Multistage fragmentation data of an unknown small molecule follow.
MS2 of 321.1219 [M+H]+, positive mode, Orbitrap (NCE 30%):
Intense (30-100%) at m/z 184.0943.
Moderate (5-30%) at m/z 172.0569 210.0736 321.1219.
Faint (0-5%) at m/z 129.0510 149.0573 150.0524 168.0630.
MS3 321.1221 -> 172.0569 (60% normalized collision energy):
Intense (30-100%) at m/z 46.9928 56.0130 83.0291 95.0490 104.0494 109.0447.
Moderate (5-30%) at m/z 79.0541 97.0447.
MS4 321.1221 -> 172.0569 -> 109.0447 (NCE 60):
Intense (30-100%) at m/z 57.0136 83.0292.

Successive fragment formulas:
C14H17F4N2O2+ -(C6H9F2NO)-> C8H8F2NO+
FORMULA: C14H16F4N2O2
SMILES: O=C(Nc1cccc(F)c1)N1CCC(C(O)C(F)(F)F)CC1
